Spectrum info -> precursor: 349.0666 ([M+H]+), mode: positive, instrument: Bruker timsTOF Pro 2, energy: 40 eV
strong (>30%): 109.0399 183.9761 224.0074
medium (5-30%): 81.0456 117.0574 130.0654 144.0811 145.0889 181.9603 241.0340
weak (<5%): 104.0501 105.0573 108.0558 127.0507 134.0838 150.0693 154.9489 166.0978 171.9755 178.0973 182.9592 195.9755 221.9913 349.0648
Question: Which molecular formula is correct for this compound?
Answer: C15H17BrN4O
Question: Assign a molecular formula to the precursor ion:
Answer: C15H18BrN4O+
Question: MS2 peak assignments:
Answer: 224.0074 C10H11BrN+; 183.9761 C7H7BrN+; 181.9603 C7H5BrN+; 145.0889 C10H11N+; 109.0399 C5H5N2O+
Question: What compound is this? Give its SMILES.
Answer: C1CC(NC(=O)c2c[nH]c(C)n2)CN1c1ccccc1Br
